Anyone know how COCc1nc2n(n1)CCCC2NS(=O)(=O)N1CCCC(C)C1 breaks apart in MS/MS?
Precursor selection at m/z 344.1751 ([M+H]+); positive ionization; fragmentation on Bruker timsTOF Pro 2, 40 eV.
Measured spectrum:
98.097; 2 [C6H12N+]
100.113; 16 [C6H14N+]
135.080; 3
136.088; 4 [C7H10N3+]
166.098; 5 [C8H12N3O+]
213.045; 100 [C7H9N4O2S+]
245.071; 7 [C8H13N4O3S+]
Collision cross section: 179.2
